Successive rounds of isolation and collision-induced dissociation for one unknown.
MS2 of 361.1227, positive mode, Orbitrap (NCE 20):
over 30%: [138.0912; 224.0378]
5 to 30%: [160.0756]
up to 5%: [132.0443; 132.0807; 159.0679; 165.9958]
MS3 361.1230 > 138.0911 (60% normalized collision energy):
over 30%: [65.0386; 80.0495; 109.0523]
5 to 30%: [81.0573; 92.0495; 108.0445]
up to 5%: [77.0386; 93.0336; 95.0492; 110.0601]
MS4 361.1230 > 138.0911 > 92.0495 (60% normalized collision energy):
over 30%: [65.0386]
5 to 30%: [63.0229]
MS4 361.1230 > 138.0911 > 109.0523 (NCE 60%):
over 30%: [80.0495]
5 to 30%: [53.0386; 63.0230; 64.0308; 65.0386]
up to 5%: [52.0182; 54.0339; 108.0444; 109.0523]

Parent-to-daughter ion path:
C18H21N2O4S+ -(C10H9NO3S)-> C8H12NO+ -(C2H6O)-> C6H6N+
C18H21N2O4S+ -(C10H9NO3S)-> C8H12NO+ -(C2H5)-> C6H7NO+
1. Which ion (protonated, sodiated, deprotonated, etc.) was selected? [M+H]+
2. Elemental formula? C18H20N2O4S
3. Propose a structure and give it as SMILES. CCOc1ccccc1NC(=O)c1ccccc1NS(=O)(=O)C1CC1
